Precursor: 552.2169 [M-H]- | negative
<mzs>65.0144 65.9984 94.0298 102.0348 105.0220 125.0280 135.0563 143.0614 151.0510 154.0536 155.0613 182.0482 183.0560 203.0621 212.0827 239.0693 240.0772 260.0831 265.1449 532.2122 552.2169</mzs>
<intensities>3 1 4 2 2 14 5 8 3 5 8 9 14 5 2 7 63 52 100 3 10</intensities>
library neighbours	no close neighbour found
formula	C30H28FN7O3
fragments	265.1449 C16H17N4-; 260.0831 C16H10N3O-; 240.0772 C13H10N3O2-; 203.0621 C11H8FN2O-; 183.0560 C11H7N2O-
class	Ethers
smiles	CNC(=O)c1cc(Oc2ccc(NC(=O)Nc3cc(C(C)(C)C)nn3-c3ccc4ncccc4c3)c(F)c2)ccn1
name	Rebastinib
instrument	Orbitrap ID-X, MSn scans merged into one pseudo-MS2
collision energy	merged NCE 20/30/40/60
